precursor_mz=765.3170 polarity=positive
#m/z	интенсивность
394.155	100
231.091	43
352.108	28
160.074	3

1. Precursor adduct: [2M+Na]+
2. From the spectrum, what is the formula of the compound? C20H22FN3O3
3. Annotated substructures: amide, lactam, benzene ring, pyridine, aryl fluoride
4. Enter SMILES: c1cccc(N2CCCC(NC(=O)c3ncccc3OC(C)C)C2=O)c1F
5. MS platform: Bruker timsTOF Pro 2
6. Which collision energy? 60 eV
7. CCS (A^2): 269.6
